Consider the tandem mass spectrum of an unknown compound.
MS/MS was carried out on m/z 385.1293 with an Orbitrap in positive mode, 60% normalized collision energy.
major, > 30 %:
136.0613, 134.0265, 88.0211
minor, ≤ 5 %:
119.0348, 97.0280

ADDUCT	[M+H]+
FORMULA	C14H20N6O5S
CLASS	Nucleosides, nucleotides, and analogues > 5-deoxyribonucleosides > 5-deoxy-5-thionucleosides
SMILES	Nc1ncnc2c1ncn2C1OC(CSCCC(N)C(=O)O)C(O)C1O
NAME	S-adenosylhomocysteine
MAIN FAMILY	Hominidae
